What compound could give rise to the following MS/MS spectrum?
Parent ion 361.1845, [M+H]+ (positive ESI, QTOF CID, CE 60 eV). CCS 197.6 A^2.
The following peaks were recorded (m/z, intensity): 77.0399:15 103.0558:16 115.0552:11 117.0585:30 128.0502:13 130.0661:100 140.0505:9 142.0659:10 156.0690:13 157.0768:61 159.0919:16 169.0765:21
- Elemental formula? C19H22F2N4O
- Compound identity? N-[4-(difluoromethyl)cyclohexyl]-1-phenyl-1H,4H,5H,6H-pyrrolo[3,4-c]pyrazole-5-carboxamide
- In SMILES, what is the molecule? C1(C(F)F)CCC(NC(=O)N2Cc3cnn(-c4ccccc4)c3C2)CC1
